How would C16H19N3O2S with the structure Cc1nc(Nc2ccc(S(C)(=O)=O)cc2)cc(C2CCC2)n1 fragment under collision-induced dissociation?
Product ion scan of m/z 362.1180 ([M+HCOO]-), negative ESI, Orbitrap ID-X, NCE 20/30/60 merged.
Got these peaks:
strong (>30%): 288.0821 [C14H14N3O2S-] 316.1125 [C16H18N3O2S-]
medium (5-30%): 209.0963 212.0834 225.0912 237.1278
